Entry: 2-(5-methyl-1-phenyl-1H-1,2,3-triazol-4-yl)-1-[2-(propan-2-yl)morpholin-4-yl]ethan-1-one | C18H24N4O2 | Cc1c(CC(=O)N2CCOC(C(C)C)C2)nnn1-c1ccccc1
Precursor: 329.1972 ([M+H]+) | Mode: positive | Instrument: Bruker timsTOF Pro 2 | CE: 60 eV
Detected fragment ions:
data <- data.frame(mz = c(144.081, 143.074, 77.039, 128.052, 115.055, 127.055, 103.055, 130.066, 91.055, 118.066, 117.071, 117.058),
  intensity = c(100, 45, 21, 20, 14, 12, 11, 10, 10, 9, 9, 7),
  ann = c(NA, NA, "C6H5+", NA, NA, NA, NA, NA, NA, "C8H8N+", NA, "C8H7N+"))
